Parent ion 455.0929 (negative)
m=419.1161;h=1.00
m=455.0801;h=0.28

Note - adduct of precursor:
[M+Cl]-
neutral_monoisotopic_mass:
420.1241
Write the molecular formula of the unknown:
C24H21ClN2O3
Functional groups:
amide, benzene ring, aryl chloride
Output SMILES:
O=C(COc1ccc(Cl)cc1)Nc1ccc2c(c1)N(C(=O)c1ccccc1)CCC2
Instrument:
Orbitrap ID-X
Collision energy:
15% (normalized)
